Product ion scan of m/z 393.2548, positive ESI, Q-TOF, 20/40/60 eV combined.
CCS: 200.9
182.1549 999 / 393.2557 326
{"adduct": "[M+H]+", "formula": "C25H32N2O2", "fragments": "182.1549 C11H20NO+", "smiles": "CC(C(=O)Nc1ccccc1Cc1ccccc1)N1CCC2(CCOCC2)CC1"}
